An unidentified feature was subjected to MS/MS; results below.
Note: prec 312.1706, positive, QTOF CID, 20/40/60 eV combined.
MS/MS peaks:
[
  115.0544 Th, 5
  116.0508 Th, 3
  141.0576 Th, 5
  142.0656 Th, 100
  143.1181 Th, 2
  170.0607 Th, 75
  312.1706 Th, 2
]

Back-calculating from [M+H]+, 312.1706 - 1.0073 yields a neutral mass of 311.1633 Da.
10 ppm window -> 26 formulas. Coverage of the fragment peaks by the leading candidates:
C18H21N3O2 -0.2 ppm, 99%
C9H23FN7O2P -0.5 ppm, 95%
C8H19F2N9O2 +1.1 ppm, 97%
Tie-break: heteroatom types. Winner C18H21N3O2 (-0.2 ppm, RDBE 10); runner-up C8H19F2N9O2 needs more element kinds.
Explained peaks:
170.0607 C11H8NO+, loss of C7H14N2O
142.0656 C10H8N+, loss of C8H14N2O2
141.0576 C10H7N+, loss of C8H15N2O2
Here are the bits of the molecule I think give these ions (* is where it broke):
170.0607 *C(=O)Cc1cccc2cccnc12
142.0656 *Cc1cccc2cccnc12
141.0576 *Cc1cccc2cccnc12
The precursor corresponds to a C18H21N3O2 species with structure CC1CCC(C(N)=O)CN1C(=O)Cc1cccc2cccnc12.
